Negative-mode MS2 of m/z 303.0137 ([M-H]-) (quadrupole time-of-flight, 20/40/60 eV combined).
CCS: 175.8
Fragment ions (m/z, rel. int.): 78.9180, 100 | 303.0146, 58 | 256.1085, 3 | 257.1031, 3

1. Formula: C14H13BrN2O
2. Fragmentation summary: 78.9180 Br-
3. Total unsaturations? 9
4. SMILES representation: c1ccc(C(=O)Nc2ccnc(C)c2)c(Br)c1C
